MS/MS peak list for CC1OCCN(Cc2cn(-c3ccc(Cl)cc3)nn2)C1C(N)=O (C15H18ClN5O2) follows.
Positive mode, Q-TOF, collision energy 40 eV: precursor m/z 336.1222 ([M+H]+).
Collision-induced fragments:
strong (>30%): 128.050 164.027
medium (5-30%): 99.068 100.076 [C5H10NO+] 101.040 129.057
weak (<5%): 94.066 [C6H8N+] 108.082 112.076 [C6H10NO+] 126.092 [C7H12NO+] 162.011 193.053 205.054 219.070 263.096
CCS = 180.1
